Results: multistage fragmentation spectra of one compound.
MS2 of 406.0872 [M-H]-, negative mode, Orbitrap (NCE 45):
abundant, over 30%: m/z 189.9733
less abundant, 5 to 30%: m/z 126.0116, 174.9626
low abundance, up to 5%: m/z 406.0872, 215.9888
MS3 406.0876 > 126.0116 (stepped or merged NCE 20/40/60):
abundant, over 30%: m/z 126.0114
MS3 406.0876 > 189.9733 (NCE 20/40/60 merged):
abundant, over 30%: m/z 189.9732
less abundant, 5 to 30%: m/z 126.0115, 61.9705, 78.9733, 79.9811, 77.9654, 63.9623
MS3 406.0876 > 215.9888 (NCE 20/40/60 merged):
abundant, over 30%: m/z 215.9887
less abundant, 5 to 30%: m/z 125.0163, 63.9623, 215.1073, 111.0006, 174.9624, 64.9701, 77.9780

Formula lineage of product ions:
C20H21ClNO4S- -(C14H16O2)-> C6H5ClNO2S-
C20H21ClNO4S- -(C12H14O2)-> C8H7ClNO2S-
Q: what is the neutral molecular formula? C20H22ClNO4S
Substance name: terutroban
Candidate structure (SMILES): Cc1ccc2c(c1CCC(=O)O)CCC(NS(=O)(=O)c1ccc(Cl)cc1)C2
